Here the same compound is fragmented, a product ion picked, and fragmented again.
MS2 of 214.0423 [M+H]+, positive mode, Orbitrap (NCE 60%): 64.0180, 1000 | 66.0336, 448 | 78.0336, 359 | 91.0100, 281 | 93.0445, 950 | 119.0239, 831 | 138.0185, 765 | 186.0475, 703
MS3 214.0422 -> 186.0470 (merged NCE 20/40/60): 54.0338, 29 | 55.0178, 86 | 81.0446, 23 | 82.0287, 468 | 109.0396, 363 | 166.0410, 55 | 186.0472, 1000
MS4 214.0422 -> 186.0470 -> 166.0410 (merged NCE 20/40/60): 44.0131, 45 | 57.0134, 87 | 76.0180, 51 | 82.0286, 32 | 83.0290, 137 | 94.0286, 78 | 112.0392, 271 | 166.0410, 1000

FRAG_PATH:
C8H6F2N3O2+ -(CO)-> C7H6F2N3O+ -(FH)-> C7H5FN3O+
Formula	C8H5F2N3O2
Smiles	O=C(O)c1ccc2nnc(C(F)F)n2c1
